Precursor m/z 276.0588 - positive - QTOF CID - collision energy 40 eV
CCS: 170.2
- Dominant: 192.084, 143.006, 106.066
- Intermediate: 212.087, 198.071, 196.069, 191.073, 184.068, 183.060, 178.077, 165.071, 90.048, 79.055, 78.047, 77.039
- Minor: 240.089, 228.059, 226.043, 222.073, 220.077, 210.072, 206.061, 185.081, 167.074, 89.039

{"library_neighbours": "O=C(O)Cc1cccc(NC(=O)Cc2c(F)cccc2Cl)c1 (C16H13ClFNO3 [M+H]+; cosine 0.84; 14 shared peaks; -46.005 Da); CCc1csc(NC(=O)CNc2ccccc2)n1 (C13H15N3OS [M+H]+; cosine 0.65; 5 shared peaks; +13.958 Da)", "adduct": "[M+H-CH3OH]+", "formula": "C16H15ClFNO2", "precursor_ion": "C15H12ClFNO+", "fragments": "220.077 C15H10NO+; 212.087 C14H11FN+; 210.072 C14H9FN+; 198.071 C13H9FN+; 143.006 C7H5ClF+; 78.047 C6H6+", "groups": "amide, methoxy, benzene ring, aryl fluoride, aryl chloride", "smiles": "COCc1cccc(NC(=O)Cc2c(F)cccc2Cl)c1"}
